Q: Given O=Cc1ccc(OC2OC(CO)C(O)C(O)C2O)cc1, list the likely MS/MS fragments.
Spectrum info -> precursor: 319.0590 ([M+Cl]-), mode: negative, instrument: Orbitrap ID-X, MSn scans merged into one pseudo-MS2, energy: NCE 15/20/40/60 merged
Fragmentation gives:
strong [> 30 %]:
121.0291, 92.0266
medium [5–30 %]:
120.0214, 319.0578, 93.0344
weak [≤ 5 %]:
91.0187, 41.0031
